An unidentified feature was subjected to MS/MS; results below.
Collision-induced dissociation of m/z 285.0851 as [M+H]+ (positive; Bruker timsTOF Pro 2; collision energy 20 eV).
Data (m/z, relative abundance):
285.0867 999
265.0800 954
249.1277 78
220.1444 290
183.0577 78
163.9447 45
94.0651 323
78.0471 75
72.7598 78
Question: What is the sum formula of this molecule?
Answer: C13H11F3N2O2
Question: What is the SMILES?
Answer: Cn1ccc(Cn2cc(C(F)(F)F)ccc2=O)cc1=O
Question: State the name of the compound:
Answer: 1-methyl-4-{[2-oxo-5-(trifluoromethyl)-1,2-dihydropyridin-1-yl]methyl}-1,2-dihydropyridin-2-one
